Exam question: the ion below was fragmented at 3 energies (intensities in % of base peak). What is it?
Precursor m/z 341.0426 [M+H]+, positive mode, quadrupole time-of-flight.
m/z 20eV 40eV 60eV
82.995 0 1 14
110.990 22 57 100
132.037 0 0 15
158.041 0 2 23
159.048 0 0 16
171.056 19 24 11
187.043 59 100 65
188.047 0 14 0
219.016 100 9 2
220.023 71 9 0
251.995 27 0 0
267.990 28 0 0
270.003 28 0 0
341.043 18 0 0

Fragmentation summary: 267.990 C11H7FNO2S2+, 220.023 C11H7FNOS+, 110.990 C5H3OS+, 82.995 C4H3S+
Which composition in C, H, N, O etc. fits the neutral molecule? C14H13FN2O3S2
Common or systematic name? N-[3-(cyclopropylsulfamoyl)-4-fluorophenyl]thiophene-3-carboxamide
Identify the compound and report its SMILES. O=C(Nc1ccc(F)c(S(=O)(=O)NC2CC2)c1)c1ccsc1
